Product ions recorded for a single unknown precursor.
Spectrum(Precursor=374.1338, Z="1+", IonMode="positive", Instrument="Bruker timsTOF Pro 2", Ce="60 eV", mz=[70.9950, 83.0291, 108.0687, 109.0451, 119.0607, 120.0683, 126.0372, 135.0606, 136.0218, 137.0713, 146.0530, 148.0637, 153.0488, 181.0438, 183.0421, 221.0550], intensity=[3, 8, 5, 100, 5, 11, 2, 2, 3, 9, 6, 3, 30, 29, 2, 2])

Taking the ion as [M+H]+, the neutral mass is 374.1338 - 1.0073 = 373.1265 Da.
Even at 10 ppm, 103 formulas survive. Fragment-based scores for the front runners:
C12H20FN9S2 -0.5 ppm, 100%
C19H20FN3O2S +1.3 ppm, 100%
C11H16FN9O5 +1.8 ppm, 99%
C17H25FNO3PS -3.1 ppm, 100%
C12H20FN9S2 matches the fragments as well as C19H20FN3O2S; still, the formula is C19H20FN3O2S (+1.3 ppm, RDBE 11).
Main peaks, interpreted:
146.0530 C10H7F+, loss of C9H14N3O2S
109.0451 C7H6F+, loss of C12H15N3O2S; fluorobenzyl
Assign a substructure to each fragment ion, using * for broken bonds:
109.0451 *Cc1ccccc1F
It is N-cyclopropyl-N-[(2-fluorophenyl)methyl]-2-[2-(2-oxopyrrolidin-1-yl)-1,3-thiazol-4-yl]acetamide, C19H20FN3O2S; SMILES string N1(c2nc(CC(=O)N(Cc3ccccc3F)C3CC3)cs2)CCCC1=O.
